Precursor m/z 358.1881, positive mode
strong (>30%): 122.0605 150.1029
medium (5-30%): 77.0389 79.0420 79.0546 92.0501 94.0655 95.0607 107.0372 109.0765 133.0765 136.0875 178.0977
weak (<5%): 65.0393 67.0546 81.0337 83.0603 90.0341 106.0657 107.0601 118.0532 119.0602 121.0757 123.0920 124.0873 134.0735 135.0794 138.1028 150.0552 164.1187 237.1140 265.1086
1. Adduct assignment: [M+H]+
2. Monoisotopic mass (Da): 357.1801
3. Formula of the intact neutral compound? C18H23N5O3
4. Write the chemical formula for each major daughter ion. 150.1029 C8H12N3+, 122.0605 C7H8NO+, 95.0607 C5H7N2+, 94.0655 C6H8N+, 77.0389 C6H5+
5. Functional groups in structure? amide, lactam, methoxy, pyridine, pyrazole
6. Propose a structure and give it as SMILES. COc1cccc(CC(=O)NC2CCC(=O)N(C)C2c2ccnn2C)n1
7. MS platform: Bruker timsTOF Pro 2
8. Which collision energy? 60 eV
9. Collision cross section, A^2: 180.0
